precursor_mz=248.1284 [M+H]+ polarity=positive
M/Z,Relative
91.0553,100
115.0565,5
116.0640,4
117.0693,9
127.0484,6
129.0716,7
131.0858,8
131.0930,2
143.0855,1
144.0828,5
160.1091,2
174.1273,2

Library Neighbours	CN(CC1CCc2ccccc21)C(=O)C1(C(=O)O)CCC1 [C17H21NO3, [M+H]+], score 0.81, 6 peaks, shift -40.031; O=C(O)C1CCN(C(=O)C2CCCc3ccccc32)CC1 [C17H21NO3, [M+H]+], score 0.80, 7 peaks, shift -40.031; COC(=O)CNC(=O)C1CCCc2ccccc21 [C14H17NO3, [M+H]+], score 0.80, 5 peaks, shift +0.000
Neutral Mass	247.1208
Formula	C14H17NO3
Smiles	O=C(O)C(=O)N1CCC(Cc2ccccc2)CC1
Instrument	Bruker timsTOF Pro 2
Collision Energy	40 eV
Ccs	160.9
